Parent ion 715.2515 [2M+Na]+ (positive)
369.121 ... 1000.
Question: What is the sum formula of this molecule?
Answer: C16H19ClN6O
Question: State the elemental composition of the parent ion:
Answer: C32H38Cl2N12NaO2+
Question: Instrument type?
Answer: Bruker timsTOF Pro 2
Question: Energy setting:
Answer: 60 eV
Question: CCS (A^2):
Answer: 261.2
